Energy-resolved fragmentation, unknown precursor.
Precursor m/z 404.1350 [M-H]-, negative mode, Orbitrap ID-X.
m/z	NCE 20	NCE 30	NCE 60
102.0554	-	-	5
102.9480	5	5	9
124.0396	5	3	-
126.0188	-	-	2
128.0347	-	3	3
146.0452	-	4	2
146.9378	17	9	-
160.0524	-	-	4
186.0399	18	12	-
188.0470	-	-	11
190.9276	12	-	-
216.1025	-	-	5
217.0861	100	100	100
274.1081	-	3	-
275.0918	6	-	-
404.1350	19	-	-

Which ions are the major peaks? 217.0861 C13H13O3-, 188.0470 C11H8O3-, 186.0399 C7H8NO5-. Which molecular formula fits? C20H23NO8. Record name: EiM07-16914. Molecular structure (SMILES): CCCc1cc(=O)oc2c(C)c(OCC(=O)NC(CCC(=O)O)C(=O)O)ccc12.
